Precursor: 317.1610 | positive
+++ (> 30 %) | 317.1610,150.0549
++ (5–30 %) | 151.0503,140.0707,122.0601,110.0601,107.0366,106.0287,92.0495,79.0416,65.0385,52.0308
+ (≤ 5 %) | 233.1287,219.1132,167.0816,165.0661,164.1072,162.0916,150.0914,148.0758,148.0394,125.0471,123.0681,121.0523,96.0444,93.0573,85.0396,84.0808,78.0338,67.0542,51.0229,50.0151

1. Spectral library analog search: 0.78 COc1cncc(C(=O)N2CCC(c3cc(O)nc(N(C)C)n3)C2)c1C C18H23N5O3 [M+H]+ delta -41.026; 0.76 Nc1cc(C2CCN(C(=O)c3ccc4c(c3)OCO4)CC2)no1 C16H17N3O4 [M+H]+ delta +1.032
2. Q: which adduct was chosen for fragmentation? [M+H]+
3. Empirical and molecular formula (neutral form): C16H20N4O3
4. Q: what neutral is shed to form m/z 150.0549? C8H13N3O
5. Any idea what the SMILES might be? COc1cncc(C(=O)NC2CCCC2Oc2cn[nH]c2)c1C
6. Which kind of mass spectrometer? Orbitrap ID-X, MSn scans merged into one pseudo-MS2
7. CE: stepped or merged NCE 20/30/40/60
